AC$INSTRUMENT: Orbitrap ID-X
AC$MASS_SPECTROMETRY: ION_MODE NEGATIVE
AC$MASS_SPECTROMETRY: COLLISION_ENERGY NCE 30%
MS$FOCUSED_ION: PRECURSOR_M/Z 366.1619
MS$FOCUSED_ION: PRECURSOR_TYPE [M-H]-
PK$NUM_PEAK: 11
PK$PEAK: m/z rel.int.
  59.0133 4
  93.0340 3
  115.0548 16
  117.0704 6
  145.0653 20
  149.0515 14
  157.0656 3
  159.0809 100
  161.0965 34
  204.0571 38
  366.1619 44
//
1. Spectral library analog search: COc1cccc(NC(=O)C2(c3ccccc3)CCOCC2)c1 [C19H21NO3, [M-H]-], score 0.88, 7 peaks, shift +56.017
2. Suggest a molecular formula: C21H22FN3O2
3. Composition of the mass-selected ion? C21H21FN3O2-
4. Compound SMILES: Cn1c(CNC(=O)C2(c3ccccc3)CCOCC2)nc2cc(F)ccc21
